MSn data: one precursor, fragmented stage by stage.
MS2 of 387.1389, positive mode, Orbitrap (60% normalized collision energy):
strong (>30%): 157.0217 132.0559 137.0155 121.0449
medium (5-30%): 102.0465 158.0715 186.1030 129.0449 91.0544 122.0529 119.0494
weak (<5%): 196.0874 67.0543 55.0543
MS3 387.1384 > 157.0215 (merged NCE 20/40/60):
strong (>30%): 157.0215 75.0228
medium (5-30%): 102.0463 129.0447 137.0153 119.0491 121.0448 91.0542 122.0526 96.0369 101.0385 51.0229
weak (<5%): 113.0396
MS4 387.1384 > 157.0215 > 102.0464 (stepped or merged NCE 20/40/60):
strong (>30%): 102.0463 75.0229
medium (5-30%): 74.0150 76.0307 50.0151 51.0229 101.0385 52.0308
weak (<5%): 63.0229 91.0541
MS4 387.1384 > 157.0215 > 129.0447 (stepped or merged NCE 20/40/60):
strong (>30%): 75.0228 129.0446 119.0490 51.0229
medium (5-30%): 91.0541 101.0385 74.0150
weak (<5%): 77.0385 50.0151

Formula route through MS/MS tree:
C20H21ClFN4O+ -(C12H14N4O)-> C8H7ClF+ -(ClFH)-> C8H6+
{"adduct": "[M+H]+", "formula": "C20H20ClFN4O", "smiles": "O=C(NC(C)c1ccc(Cl)c(F)c1)C1CCN(c2ccc(C#N)cn2)CC1"}
